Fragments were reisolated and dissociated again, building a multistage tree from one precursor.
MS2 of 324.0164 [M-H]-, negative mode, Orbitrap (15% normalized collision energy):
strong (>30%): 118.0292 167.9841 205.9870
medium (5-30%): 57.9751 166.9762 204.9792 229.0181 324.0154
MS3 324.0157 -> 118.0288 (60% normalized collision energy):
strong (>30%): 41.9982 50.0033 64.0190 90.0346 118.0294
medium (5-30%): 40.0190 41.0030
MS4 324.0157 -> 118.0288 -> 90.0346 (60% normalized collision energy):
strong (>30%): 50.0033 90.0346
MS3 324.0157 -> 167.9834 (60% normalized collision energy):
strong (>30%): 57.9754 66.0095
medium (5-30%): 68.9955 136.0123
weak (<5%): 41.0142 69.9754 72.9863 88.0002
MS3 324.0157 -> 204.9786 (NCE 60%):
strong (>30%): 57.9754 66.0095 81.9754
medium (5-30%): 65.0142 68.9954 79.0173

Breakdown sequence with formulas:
C12H5F3N5OS- -(C7H5NO)-> C5F3N4S-
FORMULA	C12H6F3N5OS
SMILES	FC(F)(F)c1nnc2sc(Cc3noc4ccccc34)nn12
NAME	3-{[3-(trifluoromethyl)[1,2,4]triazolo[3,4-b][1,3,4]thiadiazol-6-yl]methyl}-1,2-benzisoxazole
